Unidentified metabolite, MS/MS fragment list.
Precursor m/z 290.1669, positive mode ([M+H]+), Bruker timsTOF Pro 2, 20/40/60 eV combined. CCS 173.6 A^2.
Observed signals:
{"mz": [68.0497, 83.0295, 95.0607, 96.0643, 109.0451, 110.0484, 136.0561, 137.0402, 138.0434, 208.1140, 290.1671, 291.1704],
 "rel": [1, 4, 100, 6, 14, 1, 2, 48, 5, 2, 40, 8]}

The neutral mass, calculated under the [M+H]+ assumption, is 290.1669 - 1.0073 = 289.1596 Da.
Elemental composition C16H20FN3O (+2.0 ppm, RDBE 8), picked from 13 formulas within 10 ppm.
Candidate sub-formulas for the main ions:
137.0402 C8H6FO+, loss of C8H15N3
109.0451 C7H6F+, loss of C9H15N3O; fluorobenzyl
95.0607 C5H7N2+, loss of C11H14FNO
Formula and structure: C16H20FN3O; CCCN(Cc1cnn(C)c1)C(=O)c1cccc(C)c1F
